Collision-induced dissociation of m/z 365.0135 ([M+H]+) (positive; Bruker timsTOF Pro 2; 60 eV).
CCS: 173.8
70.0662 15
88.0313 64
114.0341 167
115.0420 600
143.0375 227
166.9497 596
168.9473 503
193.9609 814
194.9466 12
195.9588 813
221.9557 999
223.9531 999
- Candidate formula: C15H13BrN2O4
- Identify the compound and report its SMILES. O=C(O)CN(C(=O)c1cc(=O)c2cc(Br)ccc2[nH]1)C1CC1
